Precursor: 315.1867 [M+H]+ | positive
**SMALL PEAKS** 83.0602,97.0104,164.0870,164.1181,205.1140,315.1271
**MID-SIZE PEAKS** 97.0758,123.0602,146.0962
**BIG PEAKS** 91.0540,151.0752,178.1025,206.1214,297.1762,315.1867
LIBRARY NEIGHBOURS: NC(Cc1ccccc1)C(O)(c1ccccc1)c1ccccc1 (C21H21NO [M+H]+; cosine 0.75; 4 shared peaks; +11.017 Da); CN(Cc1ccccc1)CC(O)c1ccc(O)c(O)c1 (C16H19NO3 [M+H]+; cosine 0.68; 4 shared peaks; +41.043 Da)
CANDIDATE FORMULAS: C19H23FN2O (-0.1 ppm), C9H21F3N8O (+1.2 ppm), C16H24F2N2O2 (-3.7 ppm); 10 CHNOPSFCl formulas within 5 ppm
FORMULA: C19H23FN2O
FRAGMENTS: 297.1762 C19H22FN2+; 206.1214 C12H15FN2+; 178.1025 C11H13FN+; 146.0962 C10H12N+; 91.0540 C7H7+
DIAGNOSTIC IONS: 91.0540 = benzyl/tropylium
SMILES: OC(CN1CCN(Cc2ccccc2)CC1)c1ccc(F)cc1
INSTRUMENT: Orbitrap ID-X
COLLISION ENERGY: 30% (normalized)
